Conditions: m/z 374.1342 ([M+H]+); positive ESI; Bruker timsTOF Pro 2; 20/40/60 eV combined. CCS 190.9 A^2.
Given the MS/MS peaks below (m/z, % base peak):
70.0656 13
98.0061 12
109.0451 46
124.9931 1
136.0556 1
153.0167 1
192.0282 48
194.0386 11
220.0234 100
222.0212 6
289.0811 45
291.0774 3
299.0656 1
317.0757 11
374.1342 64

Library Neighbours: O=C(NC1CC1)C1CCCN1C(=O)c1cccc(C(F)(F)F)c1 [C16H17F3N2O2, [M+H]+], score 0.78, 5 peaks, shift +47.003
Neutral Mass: 373.1260
Candidate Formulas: C10H23N5O8S (+0.5 ppm), C19H20FN3O2S (+2.4 ppm), C18H22ClF2NO3 (+3.5 ppm), C12H24ClN3O8 (+4.6 ppm); 102 CHNOPSFCl formulas within 10 ppm
Formula: C19H20FN3O2S
Precursor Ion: C19H21FN3O2S+
Smiles: O=C(NC1CC1)C1CCCN1C(=O)c1cnc(Cc2ccccc2F)s1
